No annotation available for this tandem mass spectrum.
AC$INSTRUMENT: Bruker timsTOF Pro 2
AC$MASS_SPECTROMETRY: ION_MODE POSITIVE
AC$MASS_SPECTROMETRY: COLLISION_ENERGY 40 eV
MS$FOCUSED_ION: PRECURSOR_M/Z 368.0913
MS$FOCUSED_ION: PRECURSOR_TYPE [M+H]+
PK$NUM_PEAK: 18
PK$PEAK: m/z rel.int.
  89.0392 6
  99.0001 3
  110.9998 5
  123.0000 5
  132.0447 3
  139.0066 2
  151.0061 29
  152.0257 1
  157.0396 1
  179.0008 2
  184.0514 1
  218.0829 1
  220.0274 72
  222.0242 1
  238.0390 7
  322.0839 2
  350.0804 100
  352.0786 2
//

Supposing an [M+H]+ ion, M works out to 368.0913 - 1.0073 = 367.0840 Da.
Accurate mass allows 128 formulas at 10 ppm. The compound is C18H14ClN5O2 (+1.1 ppm, 14 rings plus double bonds).
Subformula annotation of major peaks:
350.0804 C18H13ClN5O+, loss of water (H2O)
220.0274 C10H7ClN3O+, loss of C8H8N2O
110.9998 C6H4Cl+, loss of C12H11N5O2
89.0392 C7H5+, loss of C11H10ClN5O2
The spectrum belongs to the C18H14ClN5O2 compound Cc1nc(C(=O)Nc2cccc3c2C(=O)NC3)nn1-c1ccc(Cl)cc1.
